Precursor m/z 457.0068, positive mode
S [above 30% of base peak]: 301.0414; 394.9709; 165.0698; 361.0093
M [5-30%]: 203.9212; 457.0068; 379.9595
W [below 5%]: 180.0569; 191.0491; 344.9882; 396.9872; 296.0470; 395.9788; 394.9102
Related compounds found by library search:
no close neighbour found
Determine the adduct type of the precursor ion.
[M+H]+
Based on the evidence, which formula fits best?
C17H15BrClFN4O3
Which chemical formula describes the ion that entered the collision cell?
C17H16BrClFN4O3+
Annotated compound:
Selumetinib
SMILES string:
Cn1cnc2c(F)c(Nc3ccc(Br)cc3Cl)c(C(=O)NOCCO)cc21
MS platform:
Orbitrap ID-X
Collision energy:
NCE 30
